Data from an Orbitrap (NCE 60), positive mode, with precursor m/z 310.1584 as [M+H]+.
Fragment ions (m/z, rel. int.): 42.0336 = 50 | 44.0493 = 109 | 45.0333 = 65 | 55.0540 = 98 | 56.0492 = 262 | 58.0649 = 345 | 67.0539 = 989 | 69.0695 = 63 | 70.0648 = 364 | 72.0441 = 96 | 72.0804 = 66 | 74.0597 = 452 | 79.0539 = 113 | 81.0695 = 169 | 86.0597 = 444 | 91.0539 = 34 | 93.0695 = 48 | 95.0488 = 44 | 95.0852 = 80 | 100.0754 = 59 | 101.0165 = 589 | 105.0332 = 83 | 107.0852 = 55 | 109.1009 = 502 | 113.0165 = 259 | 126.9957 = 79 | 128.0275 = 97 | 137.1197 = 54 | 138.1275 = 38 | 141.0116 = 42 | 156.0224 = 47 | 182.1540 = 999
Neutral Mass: 309.1511
Formula: C15H23N3O2S
Smiles: C(=O)(CN1CCOC2(CCCCCC2)C1)Nc1nccs1
